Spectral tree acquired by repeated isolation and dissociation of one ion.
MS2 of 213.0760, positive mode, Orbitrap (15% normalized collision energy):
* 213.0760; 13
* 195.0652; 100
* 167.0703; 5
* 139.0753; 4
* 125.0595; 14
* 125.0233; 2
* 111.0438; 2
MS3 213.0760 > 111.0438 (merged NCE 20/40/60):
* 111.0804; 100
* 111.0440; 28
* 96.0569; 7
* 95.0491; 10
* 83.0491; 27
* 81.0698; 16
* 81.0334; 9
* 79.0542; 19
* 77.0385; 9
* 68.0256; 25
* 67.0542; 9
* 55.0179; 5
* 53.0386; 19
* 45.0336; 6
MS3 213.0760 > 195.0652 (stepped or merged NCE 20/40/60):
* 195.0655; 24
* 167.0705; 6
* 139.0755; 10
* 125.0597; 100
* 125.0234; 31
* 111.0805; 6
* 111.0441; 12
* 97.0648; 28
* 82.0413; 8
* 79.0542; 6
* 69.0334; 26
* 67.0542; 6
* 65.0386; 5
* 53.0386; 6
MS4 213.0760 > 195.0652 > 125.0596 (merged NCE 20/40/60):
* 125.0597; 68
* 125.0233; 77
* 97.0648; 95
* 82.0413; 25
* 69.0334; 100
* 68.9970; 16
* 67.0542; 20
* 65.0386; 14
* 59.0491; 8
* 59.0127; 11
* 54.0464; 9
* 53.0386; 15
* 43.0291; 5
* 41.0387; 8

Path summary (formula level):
C10H13O5+ -(C4H6O3)-> C6H7O2+
C10H13O5+ -(H2O)-> C10H11O4+ -(C3H2O2)-> C7H9O2+
1. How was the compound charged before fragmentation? [M+H]+
2. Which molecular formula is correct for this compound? C10H12O5
3. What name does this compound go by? 3-(4-methoxy-6-oxopyran-2-yl)butanoic acid
4. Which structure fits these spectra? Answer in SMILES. COc1cc(C(C)CC(=O)O)oc(=O)c1
